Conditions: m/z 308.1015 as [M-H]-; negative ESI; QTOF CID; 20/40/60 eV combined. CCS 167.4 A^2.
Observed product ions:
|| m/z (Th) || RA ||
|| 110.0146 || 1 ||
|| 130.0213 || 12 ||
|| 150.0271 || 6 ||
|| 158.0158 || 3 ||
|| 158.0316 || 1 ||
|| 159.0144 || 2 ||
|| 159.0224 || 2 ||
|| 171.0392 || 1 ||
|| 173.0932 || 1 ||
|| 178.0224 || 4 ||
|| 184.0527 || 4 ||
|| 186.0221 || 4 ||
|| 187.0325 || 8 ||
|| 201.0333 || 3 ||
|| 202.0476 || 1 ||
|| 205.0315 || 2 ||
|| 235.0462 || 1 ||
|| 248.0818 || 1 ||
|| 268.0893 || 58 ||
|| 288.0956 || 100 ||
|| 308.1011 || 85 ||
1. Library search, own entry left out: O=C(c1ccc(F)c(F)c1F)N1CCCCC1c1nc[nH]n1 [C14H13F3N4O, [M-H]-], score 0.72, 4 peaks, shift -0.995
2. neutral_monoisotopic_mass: 309.1089
3. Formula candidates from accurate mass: C15H14F3N3O (-0.4 ppm), C14H22Cl2FNO (+8.2 ppm), C9H17ClFN7O2 (-9.2 ppm); 40 CHNOPSFCl formulas within 10 ppm
4. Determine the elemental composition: C15H14F3N3O
5. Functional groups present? amide, benzene ring, pyrrolidine, pyrazole, aryl fluoride
6. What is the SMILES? O=C(c1c[nH]nc1-c1c(F)cccc1F)N1CCCC1CF
